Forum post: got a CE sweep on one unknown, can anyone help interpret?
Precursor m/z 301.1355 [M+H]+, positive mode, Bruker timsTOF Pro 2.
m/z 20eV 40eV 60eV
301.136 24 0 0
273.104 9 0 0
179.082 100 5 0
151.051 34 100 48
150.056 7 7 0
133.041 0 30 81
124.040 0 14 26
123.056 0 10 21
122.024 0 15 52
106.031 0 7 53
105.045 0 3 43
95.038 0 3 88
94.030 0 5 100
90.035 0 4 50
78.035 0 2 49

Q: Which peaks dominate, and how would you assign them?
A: 179.082 C9H11N2O2+; 151.051 C7H7N2O2+; 124.040 C6H6NO2+; 122.024 C6H4NO2+
Q: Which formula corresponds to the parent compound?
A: C17H17FN2O2
Q: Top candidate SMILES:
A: CCOc1ccc(C(=O)N2CCC2c2ccc(F)cc2)cn1
